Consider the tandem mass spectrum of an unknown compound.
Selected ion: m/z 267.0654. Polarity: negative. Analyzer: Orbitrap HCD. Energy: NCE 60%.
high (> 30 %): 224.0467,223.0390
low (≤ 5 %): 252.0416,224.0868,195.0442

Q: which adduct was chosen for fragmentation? [M-H]-. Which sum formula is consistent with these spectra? C16H12O4. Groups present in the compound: ketone; phenol; methoxy; benzene ring. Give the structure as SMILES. COc1c(C)c(O)cc2c1C(=O)c1ccccc1C2=O. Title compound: Rubiadin 1-methyl ether.
